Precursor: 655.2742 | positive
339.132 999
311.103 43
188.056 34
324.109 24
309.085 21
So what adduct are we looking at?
[2M+Na]+
Top-ranked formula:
C17H20N2O4
Q: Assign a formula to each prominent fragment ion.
339.132 C17H20N2NaO4+
Can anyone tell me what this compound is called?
ethyl 5-{[(2,3-dimethoxyphenyl)methyl]amino}pyridine-2-carboxylate
Proposed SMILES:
c1cc(NCc2cccc(OC)c2OC)cnc1C(=O)OCC
Which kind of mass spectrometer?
Bruker timsTOF Pro 2
Which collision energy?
60 eV
Collision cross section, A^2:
255.8
